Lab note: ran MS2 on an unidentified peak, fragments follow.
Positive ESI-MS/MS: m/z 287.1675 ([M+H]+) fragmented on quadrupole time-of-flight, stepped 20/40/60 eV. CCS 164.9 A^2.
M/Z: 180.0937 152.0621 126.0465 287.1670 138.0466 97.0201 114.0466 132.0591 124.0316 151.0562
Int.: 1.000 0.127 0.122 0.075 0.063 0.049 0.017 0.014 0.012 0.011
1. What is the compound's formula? C16H19FN4
2. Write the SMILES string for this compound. CN(CC1CCCN1c1cc(F)ncn1)c1ccccc1
